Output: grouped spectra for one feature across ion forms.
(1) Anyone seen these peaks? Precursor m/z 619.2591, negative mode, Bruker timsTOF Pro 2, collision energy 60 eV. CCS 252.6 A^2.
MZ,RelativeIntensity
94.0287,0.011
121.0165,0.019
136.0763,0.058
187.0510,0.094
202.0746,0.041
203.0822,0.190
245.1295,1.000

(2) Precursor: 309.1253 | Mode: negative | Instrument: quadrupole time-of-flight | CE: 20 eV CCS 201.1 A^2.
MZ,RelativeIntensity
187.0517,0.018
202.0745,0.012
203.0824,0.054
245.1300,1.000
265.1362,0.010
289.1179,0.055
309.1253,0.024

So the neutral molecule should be 310.1332 from 619.2591 as [2M-H]-, 310.1326 from 309.1253 as [M-H]-.
Question: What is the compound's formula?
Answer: C15H19FN2O4
Question: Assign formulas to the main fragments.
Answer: from the [M-H]- precursor, 289.1179 C15H17N2O4-; 245.1300 C14H17N2O2-; 203.0824 C11H11N2O2-
Question: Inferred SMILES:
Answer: CC(C)Oc1ccc(C(=O)N2CC(F)CC2CC(=O)O)cn1
